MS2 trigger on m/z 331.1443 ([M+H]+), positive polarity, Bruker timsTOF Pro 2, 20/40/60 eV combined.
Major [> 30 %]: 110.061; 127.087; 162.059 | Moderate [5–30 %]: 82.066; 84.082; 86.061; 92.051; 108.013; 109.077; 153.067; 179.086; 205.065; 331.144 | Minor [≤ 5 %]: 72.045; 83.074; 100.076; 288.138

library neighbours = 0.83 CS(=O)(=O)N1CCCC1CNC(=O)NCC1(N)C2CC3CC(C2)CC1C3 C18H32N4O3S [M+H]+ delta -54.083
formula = C13H22N4O4S
smiles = CCc1noc(C)c1NC(=O)NC1CCCN(S(C)(=O)=O)C1
